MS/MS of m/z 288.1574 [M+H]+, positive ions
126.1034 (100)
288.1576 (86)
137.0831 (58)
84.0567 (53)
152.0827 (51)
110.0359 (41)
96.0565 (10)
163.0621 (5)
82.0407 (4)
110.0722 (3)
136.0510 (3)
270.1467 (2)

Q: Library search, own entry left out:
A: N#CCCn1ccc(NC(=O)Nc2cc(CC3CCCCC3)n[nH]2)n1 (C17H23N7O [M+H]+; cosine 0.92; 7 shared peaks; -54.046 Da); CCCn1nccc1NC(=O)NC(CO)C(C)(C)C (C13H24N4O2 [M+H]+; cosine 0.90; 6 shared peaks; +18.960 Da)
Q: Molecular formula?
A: C13H17N7O
Q: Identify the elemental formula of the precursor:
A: C13H18N7O+
Q: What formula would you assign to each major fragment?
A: 152.0827 C7H10N3O+, 137.0831 C6H9N4+, 126.1034 C6H12N3+, 110.0359 C4H4N3O+, 84.0567 C3H6N3+
Q: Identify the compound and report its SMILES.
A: CC(C)c1cc(NC(=O)Nc2ccn(CCC#N)n2)[nH]n1
Q: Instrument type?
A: Bruker timsTOF Pro 2
Q: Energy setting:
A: 20/40/60 eV combined
Q: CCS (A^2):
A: 167.2
